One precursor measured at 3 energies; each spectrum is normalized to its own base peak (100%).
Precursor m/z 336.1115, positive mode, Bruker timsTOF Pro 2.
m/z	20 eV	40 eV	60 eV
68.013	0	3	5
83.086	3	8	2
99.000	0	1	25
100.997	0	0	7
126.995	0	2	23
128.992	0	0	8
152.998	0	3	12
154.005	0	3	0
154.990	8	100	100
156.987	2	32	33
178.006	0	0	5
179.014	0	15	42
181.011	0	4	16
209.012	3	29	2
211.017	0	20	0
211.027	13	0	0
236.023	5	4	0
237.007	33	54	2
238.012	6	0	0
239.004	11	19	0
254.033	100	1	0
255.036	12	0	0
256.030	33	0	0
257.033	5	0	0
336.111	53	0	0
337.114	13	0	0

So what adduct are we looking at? [M+H]+. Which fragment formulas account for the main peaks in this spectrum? 254.033 C10H9ClN3O3+, 237.007 C10H6ClN2O3+, 211.027 C9H8ClN2O2+, 209.012 C9H6ClN2O2+, 126.995 C6H4ClO+, 99.000 C5H4Cl+. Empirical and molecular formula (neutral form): C16H18ClN3O3. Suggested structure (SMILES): O=C(Cc1noc(-c2ccc(O)c(Cl)c2)n1)NC1CCCCC1.
